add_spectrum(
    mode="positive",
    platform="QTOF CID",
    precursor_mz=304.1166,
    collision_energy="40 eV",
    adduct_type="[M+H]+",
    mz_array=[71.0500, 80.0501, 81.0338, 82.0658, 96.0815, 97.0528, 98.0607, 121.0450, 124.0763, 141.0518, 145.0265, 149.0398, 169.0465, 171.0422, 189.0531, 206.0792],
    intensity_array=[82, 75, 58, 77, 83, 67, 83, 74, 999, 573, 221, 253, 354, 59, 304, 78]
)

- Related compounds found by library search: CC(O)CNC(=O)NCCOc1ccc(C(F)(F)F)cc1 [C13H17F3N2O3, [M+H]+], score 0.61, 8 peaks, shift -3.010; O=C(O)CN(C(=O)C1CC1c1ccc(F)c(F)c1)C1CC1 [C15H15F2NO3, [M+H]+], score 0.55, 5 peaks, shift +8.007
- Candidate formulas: C17H18FNOS (0.0 ppm), C14H16F3NO3 (+3.6 ppm), C17H15F2NO2 (+7.4 ppm), C11H20F3NO3S (-7.5 ppm), C17H13N5O (-8.9 ppm); 42 CHNOPSFCl formulas within 10 ppm
- Neutral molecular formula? C14H16F3NO3
- Top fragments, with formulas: 189.0531 C9H8F3O+, 149.0398 C9H6FO+, 145.0265 C7H4F3+, 98.0607 C5H8NO+, 96.0815 C6H10N+
- SMILES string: O=C(NCCOc1cccc(C(F)(F)F)c1)C1(O)CCC1
